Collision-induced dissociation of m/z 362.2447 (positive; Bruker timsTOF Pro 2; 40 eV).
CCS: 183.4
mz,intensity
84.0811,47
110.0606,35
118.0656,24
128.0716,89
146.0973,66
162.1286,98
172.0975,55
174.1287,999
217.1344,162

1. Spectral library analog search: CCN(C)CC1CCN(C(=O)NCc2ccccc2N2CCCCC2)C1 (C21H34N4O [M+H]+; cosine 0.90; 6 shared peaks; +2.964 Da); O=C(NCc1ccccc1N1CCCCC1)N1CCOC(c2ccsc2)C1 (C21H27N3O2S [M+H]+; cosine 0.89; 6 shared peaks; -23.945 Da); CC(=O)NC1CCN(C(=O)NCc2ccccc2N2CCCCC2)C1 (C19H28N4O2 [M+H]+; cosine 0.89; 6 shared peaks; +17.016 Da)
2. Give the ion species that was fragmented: [M+H]+
3. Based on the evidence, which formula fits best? C20H31N3O3
4. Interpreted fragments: 217.1344 C13H17N2O+, 174.1287 C12H16N+, 162.1286 C11H16N+, 146.0973 C10H12N+, 128.0716 C6H10NO2+
5. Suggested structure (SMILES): C1C(OCCO)CCCN1C(=O)NCc1ccccc1N1CCCCC1
